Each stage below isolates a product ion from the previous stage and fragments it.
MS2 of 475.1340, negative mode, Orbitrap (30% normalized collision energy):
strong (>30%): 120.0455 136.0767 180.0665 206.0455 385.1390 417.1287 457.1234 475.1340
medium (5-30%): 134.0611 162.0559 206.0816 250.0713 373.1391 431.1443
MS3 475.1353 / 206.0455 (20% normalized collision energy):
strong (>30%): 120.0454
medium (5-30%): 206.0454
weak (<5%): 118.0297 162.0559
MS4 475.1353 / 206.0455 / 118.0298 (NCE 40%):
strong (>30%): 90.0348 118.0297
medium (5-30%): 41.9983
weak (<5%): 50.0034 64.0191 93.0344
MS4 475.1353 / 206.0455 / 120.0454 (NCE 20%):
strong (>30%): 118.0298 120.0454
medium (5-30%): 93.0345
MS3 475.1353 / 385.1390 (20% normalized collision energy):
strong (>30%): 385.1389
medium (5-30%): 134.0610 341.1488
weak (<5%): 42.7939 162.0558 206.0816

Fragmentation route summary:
C22H23N2O10-, minus C12H15NO6 gives C10H8NO4-, minus C3H4O3 gives C7H4NO-
C22H23N2O10-, minus C12H15NO6 gives C10H8NO4-, minus C3H2O3 gives C7H6NO-
C22H23N2O10-, minus C2H2O4 gives C20H21N2O6-
Q: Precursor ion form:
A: [M-H]-
Q: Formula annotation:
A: C22H24N2O10
Q: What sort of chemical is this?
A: Organic acids and derivatives > Carboxylic acids and derivatives > Tetracarboxylic acids and derivatives
Q: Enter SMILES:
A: O=C(O)CN(CC(=O)O)c1ccccc1OCCOc1ccccc1N(CC(=O)O)CC(=O)O
Q: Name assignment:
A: BAPTA
